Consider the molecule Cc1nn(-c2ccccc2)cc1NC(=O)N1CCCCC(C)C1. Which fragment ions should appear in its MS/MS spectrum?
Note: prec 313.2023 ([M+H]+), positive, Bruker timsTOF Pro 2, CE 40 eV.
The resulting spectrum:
93.0574 25 C6H7N+
97.0401 38 C4H5N2O+
104.0500 23 C7H6N+
114.1283 42 C7H16N+
130.0660 106
131.0625 60
140.1078 31 C8H14NO+
145.0765 44 C9H9N2+
155.0609 27 C10H7N2+
156.0688 24 C10H8N2+
157.0768 265 C10H9N2+
172.0878 87 C10H10N3+
173.0716 36
182.0718 52 C11H8N3+
200.0823 999 C11H10N3O+
